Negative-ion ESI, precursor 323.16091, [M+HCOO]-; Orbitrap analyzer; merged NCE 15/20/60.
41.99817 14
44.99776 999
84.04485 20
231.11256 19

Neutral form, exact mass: 278.1630. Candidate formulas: C13H24F2N2S (-0.4 ppm), C15H22N2O3 (-1.2 ppm), C9H23N6O2P (+2.5 ppm); 6 CHNOPSFCl formulas within 5 ppm. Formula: C15H22N2O3. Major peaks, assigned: 44.99776 CHO2-. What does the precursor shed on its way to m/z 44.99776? C15H22N2O3. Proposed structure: CCOC(=O)NCCCC(=O)NCCc1ccccc1. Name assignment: santacruzamate A.
